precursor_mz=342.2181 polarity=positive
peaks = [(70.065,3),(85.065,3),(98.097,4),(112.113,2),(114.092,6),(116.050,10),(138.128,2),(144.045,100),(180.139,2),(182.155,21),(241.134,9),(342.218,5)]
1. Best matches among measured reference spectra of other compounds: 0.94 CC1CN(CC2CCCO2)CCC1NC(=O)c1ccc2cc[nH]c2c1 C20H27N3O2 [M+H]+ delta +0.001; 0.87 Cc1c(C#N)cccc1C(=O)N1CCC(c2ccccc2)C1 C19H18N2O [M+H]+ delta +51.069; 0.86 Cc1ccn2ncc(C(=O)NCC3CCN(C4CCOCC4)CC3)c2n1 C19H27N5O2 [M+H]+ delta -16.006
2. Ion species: [M+H]+
3. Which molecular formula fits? C20H27N3O2
4. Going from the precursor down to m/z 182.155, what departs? C9H8N2O
5. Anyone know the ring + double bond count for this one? 9
6. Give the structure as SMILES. CC1CN(CC2CCCO2)CCC1NC(=O)c1cc2ccccn2c1
7. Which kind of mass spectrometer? Bruker timsTOF Pro 2
8. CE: 40 eV
9. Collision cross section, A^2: 190.1
